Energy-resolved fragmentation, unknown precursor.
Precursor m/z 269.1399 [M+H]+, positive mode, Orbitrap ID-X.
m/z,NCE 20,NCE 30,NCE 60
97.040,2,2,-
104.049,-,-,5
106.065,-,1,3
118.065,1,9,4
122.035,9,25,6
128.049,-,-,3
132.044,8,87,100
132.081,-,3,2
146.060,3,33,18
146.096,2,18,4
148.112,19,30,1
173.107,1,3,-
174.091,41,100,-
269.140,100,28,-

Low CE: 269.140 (C15H17N4O+) most intense. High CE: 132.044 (C8H6NO+) most intense.
Annotate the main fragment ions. 174.091 C11H12NO+; 148.112 C10H14N+; 146.096 C10H12N+; 146.060 C9H8NO+; 132.044 C8H6NO+; 122.035 C5H4N3O+
Which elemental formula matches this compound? C15H16N4O
Translate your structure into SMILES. O=C(Nc1cccnn1)N1CCCCc2ccccc21
